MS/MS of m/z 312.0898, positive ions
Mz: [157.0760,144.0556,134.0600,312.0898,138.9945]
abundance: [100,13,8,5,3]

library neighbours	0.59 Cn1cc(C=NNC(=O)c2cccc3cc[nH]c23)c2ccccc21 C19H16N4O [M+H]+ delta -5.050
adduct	[M+H]+
formula	C17H14ClN3O
fragments	157.0760 C10H9N2+, 138.9945 C7H4ClO+
smiles	CC(=NNC(=O)c1ccc(Cl)cc1)c1ccc2[nH]ccc2c1
instrument	Orbitrap ID-X
collision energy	NCE 30
